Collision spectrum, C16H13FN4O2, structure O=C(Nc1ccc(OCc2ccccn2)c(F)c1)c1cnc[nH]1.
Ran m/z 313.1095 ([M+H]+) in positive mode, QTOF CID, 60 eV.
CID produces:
S [>30%]: [93.0574]
M [5-30%]: [78.0338 92.0497 95.0241 127.0436 154.0651]
W [<5%]: [66.0469 130.0650 169.0769 182.0836 183.0680 198.0782]
CCS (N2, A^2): 177.3
